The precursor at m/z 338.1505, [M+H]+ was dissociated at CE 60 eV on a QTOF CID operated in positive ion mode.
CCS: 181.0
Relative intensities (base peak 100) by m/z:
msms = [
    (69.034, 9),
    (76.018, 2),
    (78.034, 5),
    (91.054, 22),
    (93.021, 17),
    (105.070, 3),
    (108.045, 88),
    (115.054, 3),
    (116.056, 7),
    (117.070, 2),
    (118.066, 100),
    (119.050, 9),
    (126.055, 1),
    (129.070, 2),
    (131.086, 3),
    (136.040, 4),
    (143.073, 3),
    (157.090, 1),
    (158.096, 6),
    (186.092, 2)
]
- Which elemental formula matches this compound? C19H19N3O3
- Please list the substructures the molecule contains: amide; methoxy; benzene ring; pyridine
- Tentative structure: COc1ccc(C(=O)NCCc2coc(-c3ccc(C)cc3)n2)nc1
